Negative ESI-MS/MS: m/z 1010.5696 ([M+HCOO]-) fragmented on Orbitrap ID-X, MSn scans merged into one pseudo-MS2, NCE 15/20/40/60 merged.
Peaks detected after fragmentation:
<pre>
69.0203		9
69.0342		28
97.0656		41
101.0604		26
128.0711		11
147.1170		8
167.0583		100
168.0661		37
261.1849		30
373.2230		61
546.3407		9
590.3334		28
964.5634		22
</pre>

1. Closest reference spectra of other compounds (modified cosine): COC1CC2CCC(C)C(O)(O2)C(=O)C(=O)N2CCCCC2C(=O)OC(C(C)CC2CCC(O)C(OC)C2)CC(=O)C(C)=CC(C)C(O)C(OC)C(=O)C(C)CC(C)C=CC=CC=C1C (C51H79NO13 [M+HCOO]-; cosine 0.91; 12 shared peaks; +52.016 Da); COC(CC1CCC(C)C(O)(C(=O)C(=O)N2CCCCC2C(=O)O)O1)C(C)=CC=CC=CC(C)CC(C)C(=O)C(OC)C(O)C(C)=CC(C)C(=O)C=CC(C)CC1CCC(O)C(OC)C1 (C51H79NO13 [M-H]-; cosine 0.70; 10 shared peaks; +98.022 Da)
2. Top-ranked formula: C52H79N5O12
3. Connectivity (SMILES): COC1CC2CCC(C)C(O)(O2)C(=O)C(=O)N2CCCCC2C(=O)OC(C(C)CC2CCC(n3ncnn3)C(OC)C2)CC(=O)C(C)C=C(C)C(O)C(OC)C(=O)C(C)CC(C)C=CC=CC=C1C
4. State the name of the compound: 42-(2-Tetrazolyl)rapamycin
